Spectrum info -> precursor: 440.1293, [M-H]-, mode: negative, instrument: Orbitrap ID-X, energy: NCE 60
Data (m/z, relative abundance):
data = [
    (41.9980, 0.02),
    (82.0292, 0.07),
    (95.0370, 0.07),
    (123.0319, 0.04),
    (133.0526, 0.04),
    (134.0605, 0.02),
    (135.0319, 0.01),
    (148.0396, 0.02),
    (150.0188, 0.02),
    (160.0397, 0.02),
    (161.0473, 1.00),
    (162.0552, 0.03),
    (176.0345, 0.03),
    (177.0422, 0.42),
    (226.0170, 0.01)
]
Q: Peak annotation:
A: 161.0473 C9H7NO2-; 95.0370 C5H5NO-; 82.0292 C4H4NO-
Q: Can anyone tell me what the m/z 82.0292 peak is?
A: C4H4NO-
Q: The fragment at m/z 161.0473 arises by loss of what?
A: C13H15N2O3S
Q: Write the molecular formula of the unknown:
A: C22H23N3O5S
Q: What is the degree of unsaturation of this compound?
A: 13
Q: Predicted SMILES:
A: Cc1cc2c(cc1S(=O)(=O)N1CCCC1C(=O)N1CCc3ccccc31)OCC(=O)N2
Q: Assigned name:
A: 7-{[2-(2,3-DIHYDRO-1H-INDOLE-1-CARBONYL)PYRROLIDIN-1-YL]SULFONYL}-6-METHYL-3,4-DIHYDRO-2H-1,4-BENZOXAZIN-3-ONE
